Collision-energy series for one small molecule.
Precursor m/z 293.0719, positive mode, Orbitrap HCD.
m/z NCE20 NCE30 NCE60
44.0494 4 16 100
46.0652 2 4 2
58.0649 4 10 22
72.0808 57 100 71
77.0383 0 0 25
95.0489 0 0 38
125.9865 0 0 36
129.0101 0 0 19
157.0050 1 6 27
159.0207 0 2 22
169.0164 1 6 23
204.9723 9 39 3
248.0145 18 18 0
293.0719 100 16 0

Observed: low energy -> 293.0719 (C11H18ClN2O3S+) base peak; high energy -> 44.0494 (C2H6N+) base peak.
Identify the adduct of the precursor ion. [M+H]+. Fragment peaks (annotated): 248.0145 C9H11ClNO3S+, 204.9723 C7H6ClO3S+, 129.0101 C6H6ClO+, 125.9865 C6H3ClO+, 77.0383 C6H5+, 72.0808 C4H10N+, 58.0649 C3H8N+, 44.0494 C2H6N+. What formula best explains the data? C11H17ClN2O3S. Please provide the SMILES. CCNCCNS(=O)(=O)c1ccc(OC)c(Cl)c1.
